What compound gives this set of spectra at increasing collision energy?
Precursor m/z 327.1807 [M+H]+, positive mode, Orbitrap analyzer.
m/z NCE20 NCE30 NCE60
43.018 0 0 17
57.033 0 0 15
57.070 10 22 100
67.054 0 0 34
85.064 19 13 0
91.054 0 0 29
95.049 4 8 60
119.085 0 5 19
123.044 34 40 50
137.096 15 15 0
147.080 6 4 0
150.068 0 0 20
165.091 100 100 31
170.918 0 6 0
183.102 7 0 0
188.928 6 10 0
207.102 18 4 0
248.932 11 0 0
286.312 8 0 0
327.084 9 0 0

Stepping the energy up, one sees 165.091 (C10H13O2+) lose its lead to 57.070 (C4H9+).
Q: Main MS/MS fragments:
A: 207.102 C12H15O3+; 165.091 C10H13O2+; 150.068 C9H10O2+; 137.096 C9H13O+; 123.044 C7H7O2+; 119.085 C9H11+; 95.049 C6H7O+; 91.054 C7H7+
Q: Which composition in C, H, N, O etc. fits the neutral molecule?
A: C17H26O6
Q: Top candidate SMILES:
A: CC(=O)OC1C=C(CO)C(=O)C(OC(=O)CC(C)C)C1C(C)C
